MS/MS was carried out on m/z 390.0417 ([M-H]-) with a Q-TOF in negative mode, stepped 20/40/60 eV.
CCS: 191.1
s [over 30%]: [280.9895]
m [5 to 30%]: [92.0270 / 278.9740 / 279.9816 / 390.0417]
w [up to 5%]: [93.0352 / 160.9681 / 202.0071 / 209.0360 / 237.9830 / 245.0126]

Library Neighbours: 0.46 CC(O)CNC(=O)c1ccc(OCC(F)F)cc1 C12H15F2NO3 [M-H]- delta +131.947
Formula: C18H15Cl2N3O3
Fragments: 280.9895 C12H7Cl2N2O2-, 278.9740 C12H5Cl2N2O2-
Groups: amide, benzene ring, pyridine, aryl chloride
Smiles: Cc1noc(C)c1COc1cccc(C(=O)Nc2cc(Cl)c(Cl)cn2)c1
